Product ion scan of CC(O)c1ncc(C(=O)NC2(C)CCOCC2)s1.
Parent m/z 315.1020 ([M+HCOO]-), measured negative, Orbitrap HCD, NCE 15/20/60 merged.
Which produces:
269.0964 100
56.9799 36
128.0171 33
44.9977 24
83.9910 5
